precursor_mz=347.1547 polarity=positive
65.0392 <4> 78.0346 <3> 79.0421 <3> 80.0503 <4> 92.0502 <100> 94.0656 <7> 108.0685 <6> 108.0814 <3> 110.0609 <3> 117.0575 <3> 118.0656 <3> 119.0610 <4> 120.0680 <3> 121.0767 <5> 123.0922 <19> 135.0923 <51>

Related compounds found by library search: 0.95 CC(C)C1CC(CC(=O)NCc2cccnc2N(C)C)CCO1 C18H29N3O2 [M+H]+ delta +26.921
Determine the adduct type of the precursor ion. [M+H]+
Possible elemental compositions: C18H28Cl2O2 (+2.3 ppm), C17H22N4O2S (+3.1 ppm), C14H26N4O2S2 (-6.6 ppm); 67 CHNOPSFCl formulas within 10 ppm
Molecular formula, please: C17H22N4O2S
Major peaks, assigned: 135.0923 C8H11N2+; 123.0922 C7H11N2+; 108.0685 C6H8N2+; 94.0656 C6H8N+; 92.0502 C6H6N+
IHD? 9
Please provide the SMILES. CN(C)c1ncccc1CNC(=O)N1CCOC(c2ccsc2)C1
Which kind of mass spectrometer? Bruker timsTOF Pro 2
Collision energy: 60 eV
CCS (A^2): 186.0
